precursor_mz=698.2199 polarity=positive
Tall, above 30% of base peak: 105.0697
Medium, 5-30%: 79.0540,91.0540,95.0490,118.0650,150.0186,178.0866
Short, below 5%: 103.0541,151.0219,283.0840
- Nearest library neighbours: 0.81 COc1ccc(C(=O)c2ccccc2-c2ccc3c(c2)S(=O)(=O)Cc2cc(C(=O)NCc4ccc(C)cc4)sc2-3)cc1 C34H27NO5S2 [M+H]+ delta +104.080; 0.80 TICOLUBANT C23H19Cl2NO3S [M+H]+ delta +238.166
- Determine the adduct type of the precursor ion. [M+NH4]+
- Neutral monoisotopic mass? 680.1862
- Empirical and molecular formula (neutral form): C34H36N2O9S2
- Give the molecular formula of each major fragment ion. 178.0866 C10H12NO2+, 105.0697 C8H9+, 91.0540 C7H7+
- Which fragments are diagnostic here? 91.0540 = benzyl/tropylium
- Putative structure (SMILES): COC(=O)CN(c1ccc(CN(c2ccc(OCc3ccc(C)cc3)c(C(=O)OC)c2)S(=O)(=O)Cc2ccccc2)cc1)S(C)(=O)=O
- Name: PTP1B-IN-2
- Instrument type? Orbitrap ID-X
- Collision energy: 60% (normalized)
